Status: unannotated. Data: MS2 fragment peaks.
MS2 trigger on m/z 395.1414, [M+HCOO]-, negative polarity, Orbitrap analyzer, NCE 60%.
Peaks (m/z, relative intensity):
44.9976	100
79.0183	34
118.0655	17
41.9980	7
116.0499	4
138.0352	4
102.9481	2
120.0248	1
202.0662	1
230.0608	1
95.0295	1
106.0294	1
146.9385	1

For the [M+HCOO]- case the neutral comes to 395.1414 - 44.9982 = 350.1432 Da.
35 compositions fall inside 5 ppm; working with C21H19FN2O2 (+0.4 ppm; RDBE 13).
Sub-formulas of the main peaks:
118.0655 C8H8N-, loss of C14H12FNO4
116.0499 C8H6N-, loss of C14H14FNO4
79.0183 C5H3O-, loss of C17H17FN2O3
41.9980 CNO-, loss of C21H20FNO3; cyanate
Fragments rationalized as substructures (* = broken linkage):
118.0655 *N1CCc2ccccc21
116.0499 *N1CCc2ccccc21
79.0183 *C(*)c1ccco1
Formula C21H19FN2O2 - structure C(NC(=O)c1cccc(F)c1)C(c1ccco1)N1CCc2ccccc21.
